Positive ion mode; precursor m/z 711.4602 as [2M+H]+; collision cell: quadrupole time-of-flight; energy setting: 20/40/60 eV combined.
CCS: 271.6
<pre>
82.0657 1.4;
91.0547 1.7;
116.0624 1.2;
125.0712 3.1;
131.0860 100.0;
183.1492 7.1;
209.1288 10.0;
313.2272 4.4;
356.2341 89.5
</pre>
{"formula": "C21H29N3O2", "fragments": "356.2341 C21H30N3O2+; 209.1288 C11H17N2O2+; 131.0860 C10H11+", "smiles": "O=C(NCc1ccc(C2CC2)cc1)N1CCC(N2CCCCC2=O)CC1", "name": "N-[(4-cyclopropylphenyl)methyl]-2-oxo-[1,4'-bipiperidine]-1'-carboxamide"}
